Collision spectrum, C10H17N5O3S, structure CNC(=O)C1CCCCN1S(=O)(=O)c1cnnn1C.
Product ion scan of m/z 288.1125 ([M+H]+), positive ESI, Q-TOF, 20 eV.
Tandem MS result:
288.1127 (100, C10H18N5O3S+), 229.0753 (10, C8H13N4O2S+), 201.0698 (4), 189.0695 (6, C7H13N2O2S+), 181.0981 (3), 177.0695 (6, C6H13N2O2S+), 143.1183 (27, C7H15N2O+), 141.1028 (7, C7H13N2O+), 137.1078 (3), 132.0484 (4, C5H10NOS+), 125.1074 (5, C7H13N2+), 117.9962 (3, C3H4NO2S+), 113.0713 (3, C5H9N2O+), 112.0222 (7), 84.0813 (29, C5H10N+), 82.0405 (24, C3H4N3+)
CCS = 160.7
